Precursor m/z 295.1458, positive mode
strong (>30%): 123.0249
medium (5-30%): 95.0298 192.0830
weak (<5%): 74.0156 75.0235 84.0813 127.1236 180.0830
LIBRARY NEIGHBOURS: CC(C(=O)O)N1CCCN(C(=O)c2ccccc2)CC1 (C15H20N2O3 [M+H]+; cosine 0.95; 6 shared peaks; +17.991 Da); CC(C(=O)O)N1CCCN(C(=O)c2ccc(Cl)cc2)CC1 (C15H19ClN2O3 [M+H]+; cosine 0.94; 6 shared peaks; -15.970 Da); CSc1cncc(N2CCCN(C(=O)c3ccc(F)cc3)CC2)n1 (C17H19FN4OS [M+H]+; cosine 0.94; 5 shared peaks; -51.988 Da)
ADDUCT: [M+H]+
NEUTRAL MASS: 294.1380
FORMULA: C15H19FN2O3
FRAGMENTS: 192.0830 C11H11FNO+, 123.0249 C7H4FO+, 95.0298 C6H4F+
SMILES: CC(C(=O)O)N1CCCN(C(=O)c2ccc(F)cc2)CC1
INSTRUMENT: Bruker timsTOF Pro 2
COLLISION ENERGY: 40 eV
CCS: 164.7
